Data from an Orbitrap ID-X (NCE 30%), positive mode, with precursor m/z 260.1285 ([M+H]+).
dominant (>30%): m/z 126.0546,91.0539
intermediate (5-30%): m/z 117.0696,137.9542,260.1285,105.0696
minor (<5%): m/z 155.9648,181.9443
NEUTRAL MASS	259.1208
FORMULA	C15H17NO3
FRAGMENTS	126.0546 C6H8NO2+, 117.0696 C9H9+, 91.0539 C7H7+
DIAGNOSTIC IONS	91.0539 = benzyl/tropylium
GROUPS	alcohol, benzene ring, pyridine
SMILES	Cc1c(O)c(=O)ccn1C(CO)Cc1ccccc1
